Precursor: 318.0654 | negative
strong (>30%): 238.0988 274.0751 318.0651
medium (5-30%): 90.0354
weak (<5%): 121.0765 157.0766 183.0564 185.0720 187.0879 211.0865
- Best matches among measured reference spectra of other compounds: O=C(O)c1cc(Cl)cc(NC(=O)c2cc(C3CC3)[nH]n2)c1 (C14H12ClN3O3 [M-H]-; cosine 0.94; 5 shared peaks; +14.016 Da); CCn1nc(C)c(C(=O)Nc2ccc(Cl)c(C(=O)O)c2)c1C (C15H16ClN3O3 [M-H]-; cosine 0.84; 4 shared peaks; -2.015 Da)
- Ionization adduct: [M-H]-
- How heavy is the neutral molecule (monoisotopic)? 319.0724
- Formulas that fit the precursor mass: C7H16Cl2FN7O2 (+0.1 ppm), C10H11F2N5O5 (-0.5 ppm), C15H14ClN3O3 (+1.0 ppm), C8H14ClN9OS (-1.2 ppm), C10H17ClF3N3OS (-1.9 ppm); 68 CHNOPSFCl formulas within 10 ppm
- From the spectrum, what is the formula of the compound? C15H14ClN3O3
- Formula, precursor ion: C15H13ClN3O3-
- Equivalents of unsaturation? 10
- Annotation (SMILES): O=C(O)c1cc(Cl)cc(NC(=O)c2n[nH]c3c2CCCC3)c1
- What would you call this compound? 3-chloro-5-(4,5,6,7-tetrahydro-1H-indazole-3-amido)benzoic acid
- Instrument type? Bruker timsTOF Pro 2
- Collision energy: stepped 20/40/60 eV
- CCS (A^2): 176.3
